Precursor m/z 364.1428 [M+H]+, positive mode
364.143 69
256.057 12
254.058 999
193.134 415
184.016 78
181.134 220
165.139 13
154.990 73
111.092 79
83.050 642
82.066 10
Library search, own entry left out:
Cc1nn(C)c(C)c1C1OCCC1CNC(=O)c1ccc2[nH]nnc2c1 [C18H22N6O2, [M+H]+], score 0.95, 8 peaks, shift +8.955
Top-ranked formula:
C18H22ClN3O3
Determine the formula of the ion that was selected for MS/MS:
C18H23ClN3O3+
What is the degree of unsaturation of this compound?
9
Functional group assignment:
amide, phenol, benzene ring, pyrazole, aryl chloride
Which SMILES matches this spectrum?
Cc1nn(C)c(C)c1C1OCCC1CNC(=O)c1cc(O)ccc1Cl
Instrument:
Bruker timsTOF Pro 2
Which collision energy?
20 eV
Collision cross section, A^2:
181.4
